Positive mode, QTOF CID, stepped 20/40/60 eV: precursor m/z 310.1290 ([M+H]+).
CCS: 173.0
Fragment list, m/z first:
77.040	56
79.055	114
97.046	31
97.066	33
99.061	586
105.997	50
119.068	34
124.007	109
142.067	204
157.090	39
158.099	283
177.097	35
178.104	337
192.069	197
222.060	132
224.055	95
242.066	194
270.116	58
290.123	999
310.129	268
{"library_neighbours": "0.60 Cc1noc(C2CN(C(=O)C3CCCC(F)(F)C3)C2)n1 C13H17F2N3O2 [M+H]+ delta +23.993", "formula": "C13H21F2NO3S", "groups": "amide, sulfone", "smiles": "O=C(CS(=O)(=O)C1CCCC1)NC1CCC(F)(F)CC1", "name": "2-(cyclopentanesulfonyl)-N-(4,4-difluorocyclohexyl)acetamide"}
